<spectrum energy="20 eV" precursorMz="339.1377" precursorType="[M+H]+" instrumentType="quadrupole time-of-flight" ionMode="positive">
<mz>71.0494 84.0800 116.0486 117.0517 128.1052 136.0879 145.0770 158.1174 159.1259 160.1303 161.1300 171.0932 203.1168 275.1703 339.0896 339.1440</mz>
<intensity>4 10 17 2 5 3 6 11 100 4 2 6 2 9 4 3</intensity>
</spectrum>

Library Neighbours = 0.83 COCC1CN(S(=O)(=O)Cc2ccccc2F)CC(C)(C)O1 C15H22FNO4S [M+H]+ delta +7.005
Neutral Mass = 338.1300
Candidate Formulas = C16H22N2O4S (+1.2 ppm), C8H21ClF2N6O4 (+6.9 ppm), C12H18N8O2S (+9.1 ppm); 65 CHNOPSFCl formulas within 10 ppm
Formula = C16H22N2O4S
Smiles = COCC1CN(S(=O)(=O)Cc2cccc(C#N)c2)CC(C)(C)O1
